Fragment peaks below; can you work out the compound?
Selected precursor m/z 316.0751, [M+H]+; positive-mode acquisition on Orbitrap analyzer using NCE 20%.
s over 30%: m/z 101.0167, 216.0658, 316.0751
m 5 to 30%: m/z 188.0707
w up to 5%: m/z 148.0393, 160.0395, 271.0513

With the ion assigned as [M+H]+, the free molecule has mass 316.0751 - 1.0073 = 315.0678.
Accurate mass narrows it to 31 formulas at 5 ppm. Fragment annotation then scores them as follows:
C15H13N3O3S +0.2 ppm, 99%
C13H15FNO5P +2.0 ppm, 99%
C9H19Cl2N5OS -2.9 ppm, 99%
Candidate C15H13N3O3S preferred (+0.2 ppm, RDBE 11); candidates such as C13H15FNO5P achieve the same coverage only with more heteroatom kinds.
Fragments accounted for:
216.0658 C12H10NO3+, loss of C3H4N2S
188.0707 C11H10NO2+, loss of C4H4N2OS
101.0167 C3H5N2S+, loss of C12H9NO3
The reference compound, O=C(CCCN1C(=O)c2ccccc2C1=O)Nc1nccs1, has the formula C15H13N3O3S.
